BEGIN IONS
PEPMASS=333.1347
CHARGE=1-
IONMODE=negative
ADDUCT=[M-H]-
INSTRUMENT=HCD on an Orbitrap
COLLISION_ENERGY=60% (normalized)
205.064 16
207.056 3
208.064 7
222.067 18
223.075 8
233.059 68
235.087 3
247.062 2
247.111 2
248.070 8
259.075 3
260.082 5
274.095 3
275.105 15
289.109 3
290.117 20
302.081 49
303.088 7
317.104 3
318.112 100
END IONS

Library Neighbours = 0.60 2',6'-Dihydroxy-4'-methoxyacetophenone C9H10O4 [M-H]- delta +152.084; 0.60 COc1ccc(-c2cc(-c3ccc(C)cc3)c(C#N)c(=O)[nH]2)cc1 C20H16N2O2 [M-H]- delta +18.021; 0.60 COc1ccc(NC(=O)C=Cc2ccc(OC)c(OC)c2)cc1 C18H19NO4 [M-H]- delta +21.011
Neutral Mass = 334.1430
Candidate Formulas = C16H22ClF3N2 (-1.2 ppm), C11H19F5N4O2 (-2.5 ppm), C19H18N4O2 (-3.0 ppm), C12H23F4N2O2P (-4.0 ppm), C13H22F4O5 (+4.9 ppm); 28 CHNOPSFCl formulas within 5 ppm
Formula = C19H18N4O2
Fragments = 318.112 C18H14N4O2-, 302.081 C17H10N4O2-, 205.064 C13H7N3-
Neutral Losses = CH3 (a methyl radical) to 318.112
Class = Phenylbenzimidazoles
Smiles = COc1ccc(-c2nc3ccc(C4=NNC(=O)CC4C)cc3[nH]2)cc1
Name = pimobendan
